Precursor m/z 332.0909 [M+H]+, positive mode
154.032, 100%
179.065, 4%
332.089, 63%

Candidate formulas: C15H14ClN5O2 (+0.1 ppm), C10H15Cl2N9 (+2.6 ppm), C10H14ClF4N5O (+4.0 ppm); 37 CHNOPSFCl formulas within 5 ppm. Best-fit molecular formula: C15H14ClN5O2. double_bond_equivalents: 11. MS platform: Orbitrap ID-X. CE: NCE 20%.
